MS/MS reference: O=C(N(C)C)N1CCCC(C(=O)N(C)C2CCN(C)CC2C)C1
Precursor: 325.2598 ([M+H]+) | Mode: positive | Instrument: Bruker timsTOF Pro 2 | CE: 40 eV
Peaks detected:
mz,intensity
69.0699,9
72.0443,18
83.0725,2
84.0809,4
110.0606,8
110.0967,3
112.1125,100
155.1183,11
183.1130,26
Ion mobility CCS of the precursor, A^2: 175.6
